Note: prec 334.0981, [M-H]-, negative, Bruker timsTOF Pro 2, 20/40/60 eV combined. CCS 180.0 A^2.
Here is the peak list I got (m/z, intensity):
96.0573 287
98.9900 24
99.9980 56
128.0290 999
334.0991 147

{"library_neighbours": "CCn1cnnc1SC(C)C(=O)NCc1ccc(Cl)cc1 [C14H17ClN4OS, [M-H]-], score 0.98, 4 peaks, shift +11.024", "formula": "C14H17N5O3S", "smiles": "CCn1cnnc1SCCC(=O)Nc1cccc([N+](=O)[O-])c1C"}
